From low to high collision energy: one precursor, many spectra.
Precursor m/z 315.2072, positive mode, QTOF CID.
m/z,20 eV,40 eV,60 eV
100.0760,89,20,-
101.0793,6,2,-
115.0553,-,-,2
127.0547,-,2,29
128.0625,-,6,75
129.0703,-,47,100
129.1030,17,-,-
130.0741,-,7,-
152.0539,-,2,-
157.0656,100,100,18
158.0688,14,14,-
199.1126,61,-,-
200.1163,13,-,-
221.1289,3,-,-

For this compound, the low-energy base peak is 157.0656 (C11H9O+) and the high-energy base peak is 129.0703 (C10H9+).
ADDUCT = [M+H]+
FORMULA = C19H26N2O2
SMILES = CC(C)Oc1ccc2ccccc2c1CNC(=O)N(C)C(C)C
NAME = 3-methyl-3-(propan-2-yl)-1-{[2-(propan-2-yloxy)naphthalen-1-yl]methyl}urea
